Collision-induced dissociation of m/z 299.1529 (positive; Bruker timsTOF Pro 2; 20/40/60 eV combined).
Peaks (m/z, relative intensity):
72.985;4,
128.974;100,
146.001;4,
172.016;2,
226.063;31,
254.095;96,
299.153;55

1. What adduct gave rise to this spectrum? [M+H]+
2. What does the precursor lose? C2H7N (dimethylamine or ethylamine) to 254.095
3. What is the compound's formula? C15H23ClN2O2
4. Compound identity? {2-[1-(5-chlorofuran-2-carbonyl)-6-methylpiperidin-2-yl]ethyl}dimethylamine
5. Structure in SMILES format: CC1CCCC(CCN(C)C)N1C(=O)c1ccc(Cl)o1
